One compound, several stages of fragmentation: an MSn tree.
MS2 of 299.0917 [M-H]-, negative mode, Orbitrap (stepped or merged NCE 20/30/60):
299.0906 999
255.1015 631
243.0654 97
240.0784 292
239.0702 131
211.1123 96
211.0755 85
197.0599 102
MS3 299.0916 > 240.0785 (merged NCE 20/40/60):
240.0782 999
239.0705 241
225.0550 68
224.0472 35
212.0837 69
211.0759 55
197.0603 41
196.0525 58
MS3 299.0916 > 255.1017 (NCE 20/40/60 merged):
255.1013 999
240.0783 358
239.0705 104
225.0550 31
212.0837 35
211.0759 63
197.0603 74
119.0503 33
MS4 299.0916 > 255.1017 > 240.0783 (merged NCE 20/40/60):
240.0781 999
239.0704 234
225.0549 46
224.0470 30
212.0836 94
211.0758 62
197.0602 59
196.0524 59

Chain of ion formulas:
C17H15O5- -(C2H3O2)-> C15H12O3-
C17H15O5- -(CO2)-> C16H15O3- -(CH3)-> C15H12O3-
Question: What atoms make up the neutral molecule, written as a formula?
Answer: C17H16O5
Question: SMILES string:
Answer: Cc1cc(O)c(C)c2c1Oc1c(C)c(O)cc(C)c1C(=O)O2
